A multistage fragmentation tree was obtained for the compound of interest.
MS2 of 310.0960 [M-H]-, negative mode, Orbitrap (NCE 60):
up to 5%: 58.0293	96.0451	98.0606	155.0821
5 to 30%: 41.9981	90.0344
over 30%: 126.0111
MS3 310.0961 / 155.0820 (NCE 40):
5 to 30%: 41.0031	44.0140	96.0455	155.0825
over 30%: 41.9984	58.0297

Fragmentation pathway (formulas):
C14H17ClN3O3-, minus C7H6ClNO gives C7H11N2O2-
Formula: C14H18ClN3O3
Smiles: NC(=O)C1(O)CCCN(CC(=O)Nc2ccccc2Cl)C1
